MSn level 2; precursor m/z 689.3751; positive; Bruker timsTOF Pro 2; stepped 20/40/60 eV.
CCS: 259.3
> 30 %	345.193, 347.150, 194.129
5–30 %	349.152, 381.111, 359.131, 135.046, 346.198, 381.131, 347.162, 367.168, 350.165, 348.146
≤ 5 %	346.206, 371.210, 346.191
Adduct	[2M+H]+
Formula	C18H24N4O3
Fragments	345.193 C18H25N4O3+, 194.129 C10H16N3O+, 135.046 C8H7O2+
Diagnostic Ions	135.046 = methylenedioxybenzyl or methoxybenzoyl
Smiles	c1cc(OC)cc(C(=O)NC2CCCCC2Cc2n[nH]c(=O)n2C)c1
Name	3-methoxy-N-[(1R,2R)-2-[(4-methyl-5-oxo-4,5-dihydro-1H-1,2,4-triazol-3-yl)methyl]cyclohexyl]benzamide
